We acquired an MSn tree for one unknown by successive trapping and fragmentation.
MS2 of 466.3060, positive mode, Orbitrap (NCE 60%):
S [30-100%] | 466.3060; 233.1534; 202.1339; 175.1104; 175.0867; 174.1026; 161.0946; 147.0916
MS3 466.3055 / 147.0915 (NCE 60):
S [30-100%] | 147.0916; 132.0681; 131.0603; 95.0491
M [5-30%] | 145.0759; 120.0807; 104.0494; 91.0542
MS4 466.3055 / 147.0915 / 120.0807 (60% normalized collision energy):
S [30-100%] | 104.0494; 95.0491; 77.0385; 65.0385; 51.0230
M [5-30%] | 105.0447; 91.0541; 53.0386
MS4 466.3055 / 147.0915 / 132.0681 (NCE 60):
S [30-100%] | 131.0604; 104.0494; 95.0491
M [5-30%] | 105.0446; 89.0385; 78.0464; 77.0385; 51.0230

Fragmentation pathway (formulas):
C28H40N3O3+, minus C19H29NO3 gives C9H11N2+, minus CHN gives C8H10N+
C28H40N3O3+, minus C19H29NO3 gives C9H11N2+, minus CH3 gives C8H8N2+
Q: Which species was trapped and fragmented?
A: [M+H]+
Q: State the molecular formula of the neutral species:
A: C28H39N3O3
Q: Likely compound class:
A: Carbonyl compounds
Q: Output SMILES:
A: Cc1cc2nc(NCCCO)n(CC(=O)c3cc(C(C)(C)C)c(O)c(C(C)(C)C)c3)c2cc1C
